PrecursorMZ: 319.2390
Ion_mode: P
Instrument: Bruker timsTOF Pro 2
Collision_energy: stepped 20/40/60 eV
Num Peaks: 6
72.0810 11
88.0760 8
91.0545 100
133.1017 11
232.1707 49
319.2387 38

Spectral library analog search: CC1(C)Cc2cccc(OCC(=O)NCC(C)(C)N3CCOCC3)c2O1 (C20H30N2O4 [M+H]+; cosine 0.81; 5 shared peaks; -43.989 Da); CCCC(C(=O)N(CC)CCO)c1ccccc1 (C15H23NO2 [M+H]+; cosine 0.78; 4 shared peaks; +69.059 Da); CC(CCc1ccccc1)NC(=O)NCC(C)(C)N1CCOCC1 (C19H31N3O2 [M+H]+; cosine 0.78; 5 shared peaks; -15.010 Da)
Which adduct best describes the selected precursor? [M+H]+
Neutral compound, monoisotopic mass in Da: 318.2307
Candidate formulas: C17H35O3P (-2.1 ppm), C18H35ClO2 (-2.6 ppm), C19H30N2O2 (+3.1 ppm); 10 CHNOPSFCl formulas within 10 ppm
Which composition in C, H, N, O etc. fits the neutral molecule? C19H30N2O2
Give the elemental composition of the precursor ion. C19H31N2O2+
What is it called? N-[2-methyl-2-(morpholin-4-yl)propyl]-2-phenylpentanamide
Inferred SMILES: CCCC(C(=O)NCC(C)(C)N1CCOCC1)c1ccccc1
